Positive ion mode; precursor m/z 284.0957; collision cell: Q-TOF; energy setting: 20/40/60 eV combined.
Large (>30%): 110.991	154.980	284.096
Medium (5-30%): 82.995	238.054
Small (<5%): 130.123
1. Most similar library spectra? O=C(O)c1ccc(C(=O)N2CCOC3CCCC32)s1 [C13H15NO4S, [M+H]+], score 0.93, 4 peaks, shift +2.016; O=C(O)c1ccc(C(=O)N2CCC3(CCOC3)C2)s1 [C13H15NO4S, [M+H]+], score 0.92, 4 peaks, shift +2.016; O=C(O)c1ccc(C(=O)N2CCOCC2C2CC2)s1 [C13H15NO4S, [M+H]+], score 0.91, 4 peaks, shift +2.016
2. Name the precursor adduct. [M+H]+
3. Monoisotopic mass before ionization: 283.0878
4. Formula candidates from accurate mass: C13H17NO4S (+2.1 ppm), C16H14ClN3 (+2.8 ppm), C17H9N5 (+9.3 ppm); 27 CHNOPSFCl formulas within 10 ppm
5. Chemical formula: C13H17NO4S
6. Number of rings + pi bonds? 6
7. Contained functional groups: carboxylic acid; amide; pyrrolidine; thiophene
8. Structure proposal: CCOCC1CCN(C(=O)c2ccc(C(=O)O)s2)C1
